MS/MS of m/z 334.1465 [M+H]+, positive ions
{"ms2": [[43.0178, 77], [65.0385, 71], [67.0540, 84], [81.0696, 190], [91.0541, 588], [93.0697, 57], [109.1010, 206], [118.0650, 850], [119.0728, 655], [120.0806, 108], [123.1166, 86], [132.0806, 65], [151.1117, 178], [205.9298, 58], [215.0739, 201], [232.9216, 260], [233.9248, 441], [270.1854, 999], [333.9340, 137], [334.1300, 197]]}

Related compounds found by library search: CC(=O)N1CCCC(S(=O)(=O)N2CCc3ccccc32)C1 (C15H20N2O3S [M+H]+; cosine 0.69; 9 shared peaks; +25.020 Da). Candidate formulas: C11H17F6N5 (+1.2 ppm), C18H23NO3S (-1.9 ppm), C16H17F2N5O (-2.7 ppm), C18H20FNO4 (+4.8 ppm); 24 CHNOPSFCl formulas within 5 ppm. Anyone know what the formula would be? C18H23NO3S. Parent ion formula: C18H24NO3S+. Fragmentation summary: 119.0728 C8H9N+; 118.0650 C8H8N+; 91.0541 C7H7+. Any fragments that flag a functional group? 91.0541 = benzyl/tropylium. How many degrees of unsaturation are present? 8. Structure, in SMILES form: CC1(C)C2CCC1(CS(=O)(=O)N1CCc3ccccc31)C(=O)C2. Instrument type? Orbitrap ID-X, MSn scans merged into one pseudo-MS2. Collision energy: merged NCE 20/30/40/60.
